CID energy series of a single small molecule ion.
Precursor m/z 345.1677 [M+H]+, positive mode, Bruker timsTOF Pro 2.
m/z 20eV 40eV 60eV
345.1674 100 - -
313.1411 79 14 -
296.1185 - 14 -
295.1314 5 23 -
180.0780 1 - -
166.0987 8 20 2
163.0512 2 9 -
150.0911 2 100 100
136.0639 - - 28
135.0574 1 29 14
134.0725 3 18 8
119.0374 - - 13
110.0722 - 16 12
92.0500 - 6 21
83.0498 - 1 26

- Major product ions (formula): 313.1411 C15H17N6O2+, 296.1185 C15H14N5O2+, 166.0987 C8H12N3O+, 135.0574 C7H7N2O+, 134.0725 C7H8N3+, 110.0722 C5H8N3+, 92.0500 C6H6N+, 83.0498 C5H7O+
- Composition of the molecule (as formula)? C16H20N6O3
- Substance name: N2-[2-(methoxymethyl)-5H,6H,7H,8H-[1,2,4]triazolo[1,5-a]pyridin-8-yl]-4-methylpyridine-2,5-dicarboxamide
- Propose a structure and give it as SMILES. COCc1nc2n(n1)CCCC2NC(=O)c1cc(C)c(C(N)=O)cn1
